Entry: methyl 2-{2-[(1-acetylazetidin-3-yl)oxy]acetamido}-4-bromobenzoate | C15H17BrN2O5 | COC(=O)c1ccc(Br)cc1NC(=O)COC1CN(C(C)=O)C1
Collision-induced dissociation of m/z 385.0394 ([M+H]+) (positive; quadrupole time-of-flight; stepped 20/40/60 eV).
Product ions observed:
98.0606	6	C5H8NO+
103.0427	7	C7H5N+
116.0710	6	C5H10NO2+
118.0640	5
129.0581	7
132.0451	7	C8H6NO+
154.9483	5	C6H4Br+
159.0329	11	C9H5NO2+
197.9550	6	C7H5BrNO+
207.9753	6	C9H7BrN+
209.9555	69	C8H5BrNO+
223.9713	10	C9H7BrNO+
235.9713	17	C10H7BrNO+
269.9766	7	C10H9BrNO3+
281.9767	10	C11H9BrNO3+
293.9769	15	C12H9BrNO3+
311.0038	16	C12H12BrN2O3+
353.0142	100	C14H14BrN2O4+
385.0416	17	C15H18BrN2O5+
